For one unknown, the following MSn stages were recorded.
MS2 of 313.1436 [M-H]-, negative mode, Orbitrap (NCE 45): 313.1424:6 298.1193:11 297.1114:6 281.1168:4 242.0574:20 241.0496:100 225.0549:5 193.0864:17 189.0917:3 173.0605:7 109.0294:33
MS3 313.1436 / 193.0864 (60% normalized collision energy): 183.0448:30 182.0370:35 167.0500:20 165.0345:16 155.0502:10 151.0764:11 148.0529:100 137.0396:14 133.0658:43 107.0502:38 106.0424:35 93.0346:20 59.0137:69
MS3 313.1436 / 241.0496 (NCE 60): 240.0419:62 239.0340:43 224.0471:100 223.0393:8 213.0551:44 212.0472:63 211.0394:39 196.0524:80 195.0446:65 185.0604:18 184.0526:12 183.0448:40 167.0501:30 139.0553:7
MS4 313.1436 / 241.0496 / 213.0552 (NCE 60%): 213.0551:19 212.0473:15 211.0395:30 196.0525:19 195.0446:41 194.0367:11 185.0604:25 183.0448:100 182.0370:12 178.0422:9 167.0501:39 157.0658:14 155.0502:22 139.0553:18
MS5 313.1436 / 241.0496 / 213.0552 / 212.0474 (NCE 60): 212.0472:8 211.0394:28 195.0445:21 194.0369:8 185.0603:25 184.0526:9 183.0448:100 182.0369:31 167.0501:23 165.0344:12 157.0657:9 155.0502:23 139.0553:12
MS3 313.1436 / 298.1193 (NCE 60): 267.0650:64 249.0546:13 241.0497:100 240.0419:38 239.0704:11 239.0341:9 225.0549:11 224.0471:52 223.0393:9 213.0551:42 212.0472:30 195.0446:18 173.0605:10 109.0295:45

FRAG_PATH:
C19H21O4-, minus C5H12 gives C14H9O4-, minus CO gives C13H9O3-, minus H gives C13H8O3-
C19H21O4-, minus CH3 gives C18H18O4-
formula	C19H22O4
class	Lignans, neolignans and related compounds > Aryltetralin lignans
smiles	COc1cc2c(cc1O)C(c1ccc(O)c(O)c1)C(C)C(C)C2
name	(+)-(7'S,8S,8'S)-3',4,4'-trihydroxy-5-methoxy-2,7'-cyclolignan
reported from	Machilus robusta
